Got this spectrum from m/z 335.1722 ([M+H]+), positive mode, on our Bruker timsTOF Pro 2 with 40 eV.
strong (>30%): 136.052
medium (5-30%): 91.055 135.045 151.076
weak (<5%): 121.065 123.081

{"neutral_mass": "334.1641", "precursor_ion": "C16H23N4O4+", "fragments": "136.052 C6H6N3O+; 135.045 C8H7O2+; 91.055 C7H7+", "diagnostic_ions": "91.055 = benzyl/tropylium", "formula": "C16H22N4O4", "rdbe": "8", "groups": "methoxy; urea; benzene ring; pyrazole", "smiles": "COCCn1ccc(NC(=O)NCc2cccc(OC)c2OC)n1", "name": "1-[(2,3-dimethoxyphenyl)methyl]-3-[1-(2-methoxyethyl)-1H-pyrazol-3-yl]urea"}
